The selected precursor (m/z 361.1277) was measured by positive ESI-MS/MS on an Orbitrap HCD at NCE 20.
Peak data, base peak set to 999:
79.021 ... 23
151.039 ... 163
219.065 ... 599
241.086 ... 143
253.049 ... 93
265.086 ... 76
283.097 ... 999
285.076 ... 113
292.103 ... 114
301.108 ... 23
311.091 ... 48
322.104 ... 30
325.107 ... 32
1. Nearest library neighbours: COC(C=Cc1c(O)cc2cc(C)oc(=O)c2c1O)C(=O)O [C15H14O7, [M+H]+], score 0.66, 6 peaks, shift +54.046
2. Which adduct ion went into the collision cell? [M+H]+
3. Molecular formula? C19H20O7
4. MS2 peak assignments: 311.091 C18H15O5+; 285.076 C16H13O5+; 283.097 C17H15O4+; 265.086 C17H13O3+; 253.049 C15H9O4+; 241.086 C15H13O3+; 219.065 C12H11O4+; 151.039 C8H7O3+
5. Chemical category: Benzofurans
6. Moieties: ester; ketone; phenol; alcohol; methoxy; benzene ring
7. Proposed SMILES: COC(=O)C1C(CC(C)=O)C=CC(O)C12Oc1cc(C)cc(O)c1C2=O
